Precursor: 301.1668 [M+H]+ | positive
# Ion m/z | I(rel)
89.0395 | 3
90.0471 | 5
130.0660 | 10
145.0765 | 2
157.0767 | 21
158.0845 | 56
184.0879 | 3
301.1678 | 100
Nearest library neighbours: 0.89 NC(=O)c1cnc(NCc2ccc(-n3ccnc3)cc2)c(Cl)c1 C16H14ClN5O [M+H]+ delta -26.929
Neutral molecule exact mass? 300.1586
So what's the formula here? C16H20N4O2
Formula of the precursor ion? C16H21N4O2+
Determine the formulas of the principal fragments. 158.0845 C10H10N2+; 157.0767 C10H9N2+; 90.0471 C7H6+; 89.0395 C7H5+
Elucidated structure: n1(-c2ccc(CN3CC(OC)CC3C(N)=O)cc2)ccnc1
Which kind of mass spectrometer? Bruker timsTOF Pro 2
CE: stepped 20/40/60 eV
Collision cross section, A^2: 172.1
